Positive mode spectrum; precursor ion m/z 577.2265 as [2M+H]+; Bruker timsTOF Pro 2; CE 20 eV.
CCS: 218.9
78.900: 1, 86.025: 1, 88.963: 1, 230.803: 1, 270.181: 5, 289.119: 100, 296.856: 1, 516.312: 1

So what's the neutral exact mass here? 288.1110. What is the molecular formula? C15H16N2O4. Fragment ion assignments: 289.119 C15H17N2O4+. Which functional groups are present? carboxylic acid; amide; benzene ring; indole; morpholine. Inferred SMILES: O1CCN(C(=O)c2cccc3[nH]ccc23)C(CC(=O)O)C1.
